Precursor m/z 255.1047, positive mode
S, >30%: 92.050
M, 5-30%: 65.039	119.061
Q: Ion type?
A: [M+H]+
Q: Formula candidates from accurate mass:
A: C13H18O3S (-1.0 ppm), C14H11FN4 (+2.6 ppm), C13H16ClFN2 (-4.6 ppm), C11H17F3OS (+8.7 ppm); 19 CHNOPSFCl formulas within 10 ppm
Q: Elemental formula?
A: C14H11FN4
Q: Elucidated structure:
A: Fc1cccc2c(NCc3cccnc3)ncnc12
Q: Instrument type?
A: Bruker timsTOF Pro 2
Q: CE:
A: 40 eV
Q: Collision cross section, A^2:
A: 157.1
